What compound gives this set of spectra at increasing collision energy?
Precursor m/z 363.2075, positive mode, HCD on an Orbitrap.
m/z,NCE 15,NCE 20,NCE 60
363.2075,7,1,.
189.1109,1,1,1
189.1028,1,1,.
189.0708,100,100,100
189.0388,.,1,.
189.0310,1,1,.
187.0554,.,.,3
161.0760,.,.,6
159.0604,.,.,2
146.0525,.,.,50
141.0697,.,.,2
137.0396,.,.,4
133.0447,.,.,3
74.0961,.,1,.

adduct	[M+H]+
fragments	189.0708 C12H10FO+, 146.0525 C10H7F+
formula	C20H27FN2O3
smiles	Cc1cc(F)ccc1-c1ccc(CNCC(C)(O)CN2CCOCC2)o1
